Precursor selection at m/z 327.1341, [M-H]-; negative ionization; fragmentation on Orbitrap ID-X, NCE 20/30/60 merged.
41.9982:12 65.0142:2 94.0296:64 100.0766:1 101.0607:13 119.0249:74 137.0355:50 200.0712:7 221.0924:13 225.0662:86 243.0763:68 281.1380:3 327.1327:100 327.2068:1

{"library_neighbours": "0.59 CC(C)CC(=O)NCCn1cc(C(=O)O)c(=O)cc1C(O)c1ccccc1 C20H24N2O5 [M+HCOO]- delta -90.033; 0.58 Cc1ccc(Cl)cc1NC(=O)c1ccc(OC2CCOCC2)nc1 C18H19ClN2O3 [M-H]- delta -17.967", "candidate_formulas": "C14H24F3O3P (-0.4 ppm), C15H24ClF3O2 (-1.0 ppm), C18H20N2O4 (-2.8 ppm), C11H25FN4O2S2 (+3.3 ppm), C11H20N8O2S (-4.9 ppm); 24 CHNOPSFCl formulas within 5 ppm", "formula": "C18H20N2O4", "diagnostic_ions": "41.9982 = cyanate", "class": "Pyridines and derivatives / Pyridinecarboxylic acids and derivatives", "smiles": "c1(C(O)c2cc(=O)c(C(N)=O)cn2C(=O)CC(C)C)ccccc1"}
